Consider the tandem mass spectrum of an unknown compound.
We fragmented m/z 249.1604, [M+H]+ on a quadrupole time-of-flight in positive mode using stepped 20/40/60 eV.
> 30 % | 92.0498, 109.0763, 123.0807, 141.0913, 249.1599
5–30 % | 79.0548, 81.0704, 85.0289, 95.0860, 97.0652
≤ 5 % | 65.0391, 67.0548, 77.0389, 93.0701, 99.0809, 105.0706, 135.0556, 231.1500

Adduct [M+H]+ -> M = 249.1604 - 1.0073 = 248.1531 Da
Formula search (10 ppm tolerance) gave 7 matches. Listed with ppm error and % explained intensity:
C11H21FN2O3 -2.0 ppm, 45%
C14H20N2O2 +2.6 ppm, 98%
C12H25O3P -4.1 ppm, 45%
C7H17FN8O +8.8 ppm, 59%
Consensus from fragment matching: C14H20N2O2 (+2.6 ppm error, RDBE 6).
Fragment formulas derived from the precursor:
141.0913 C8H13O2+, loss of C6H8N2
123.0807 C8H11O+, loss of C6H10N2O
109.0763 C6H9N2+, loss of C8H12O2
97.0652 C6H9O+, loss of C8H12N2O
95.0860 C7H11+, loss of C7H10N2O2
92.0498 C6H6N+, loss of C8H15NO2
81.0704 C6H9+, loss of C8H12N2O2
Best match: c1cnc(NC(=O)CCC2CCCCO2)cc1C [C14H20N2O2]
